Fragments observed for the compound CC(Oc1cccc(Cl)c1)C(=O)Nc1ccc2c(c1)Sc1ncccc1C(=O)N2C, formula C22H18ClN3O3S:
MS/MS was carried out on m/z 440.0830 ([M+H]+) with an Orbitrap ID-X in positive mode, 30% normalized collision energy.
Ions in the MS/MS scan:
127.0307:3[C7H8Cl+] 155.0257:83[C8H8ClO+] 225.0897:28 251.1055:6 252.1131:7[C15H14N3O+] 256.0537:8[C13H10N3OS+] 257.0617:24 258.0695:100[C13H12N3OS+] 279.1004:12 280.1082:25[C16H14N3O2+] 284.0853:74[C15H14N3OS+] 294.0698:2[C16H12N3OS+] 295.0774:6 312.0802:12[C16H14N3O2S+] 407.1025:20[C22H18ClN3O3+] 440.0822:25[C22H19ClN3O3S+]
